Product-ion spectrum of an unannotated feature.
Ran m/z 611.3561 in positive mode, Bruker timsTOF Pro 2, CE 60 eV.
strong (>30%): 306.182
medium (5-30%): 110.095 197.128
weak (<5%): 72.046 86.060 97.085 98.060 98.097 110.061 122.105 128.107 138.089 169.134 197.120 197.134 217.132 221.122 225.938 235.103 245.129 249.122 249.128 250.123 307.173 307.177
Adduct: [2M+H]+
Formula: C16H23N3O3
Smiles: CCN1CCC2OCCN(C(=O)c3cccc(=O)n3C)C2C1
Name: 6-[(4aS,8aR)-6-ethyl-octahydro-2H-pyrido[4,3-b][1,4]oxazine-4-carbonyl]-1-methyl-1,2-dihydropyridin-2-one
